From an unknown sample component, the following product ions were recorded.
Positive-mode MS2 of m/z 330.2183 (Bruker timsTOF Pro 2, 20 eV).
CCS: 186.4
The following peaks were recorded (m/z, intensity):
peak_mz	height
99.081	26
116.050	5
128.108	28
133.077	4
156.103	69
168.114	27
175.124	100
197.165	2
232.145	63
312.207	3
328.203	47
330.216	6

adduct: [M+H]+
neutral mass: 329.2103
precursor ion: C19H28N3O2+
neutral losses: H2O (water) to 312.207
formula: C19H27N3O2
smiles: CC(C)N(Cc1ccc(C#N)cc1)C(=O)CNC(=O)CC(C)(C)C
name: N-({[(4-cyanophenyl)methyl](propan-2-yl)carbamoyl}methyl)-3,3-dimethylbutanamide
